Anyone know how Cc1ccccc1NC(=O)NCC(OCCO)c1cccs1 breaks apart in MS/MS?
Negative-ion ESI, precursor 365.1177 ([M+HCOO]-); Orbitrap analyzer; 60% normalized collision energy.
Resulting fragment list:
(44.9976,100%)
(106.0655,44%) [C7H8N-]
(41.9980,22%) [CNO-]
(124.0219,11%)
